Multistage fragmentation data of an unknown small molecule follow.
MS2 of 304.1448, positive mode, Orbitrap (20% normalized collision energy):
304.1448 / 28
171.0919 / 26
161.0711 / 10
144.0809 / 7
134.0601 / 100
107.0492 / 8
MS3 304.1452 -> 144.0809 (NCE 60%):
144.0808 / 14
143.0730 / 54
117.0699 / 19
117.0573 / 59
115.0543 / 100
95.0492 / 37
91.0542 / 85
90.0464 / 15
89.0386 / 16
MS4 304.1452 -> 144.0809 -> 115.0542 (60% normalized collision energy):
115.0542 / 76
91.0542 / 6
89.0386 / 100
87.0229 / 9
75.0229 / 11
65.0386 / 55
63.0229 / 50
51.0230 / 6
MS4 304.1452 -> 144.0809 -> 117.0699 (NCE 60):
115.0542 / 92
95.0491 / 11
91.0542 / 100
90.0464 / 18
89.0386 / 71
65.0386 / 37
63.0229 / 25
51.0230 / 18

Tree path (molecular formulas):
C19H18N3O+ -(C9H8N2O)-> C10H10N+ -(CH3N)-> C9H7+
C19H18N3O+ -(C9H8N2O)-> C10H10N+ -(CHN)-> C9H9+
{"adduct": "[M+H]+", "formula": "C19H17N3O", "np_class": "Alkaloids; Anthranilic acid alkaloids; Benzodiazepine alkaloids", "smiles": "CN1c2ccccc2C(=O)N2CCc3c([nH]c4ccccc34)C21", "name": "Evodiamine"}
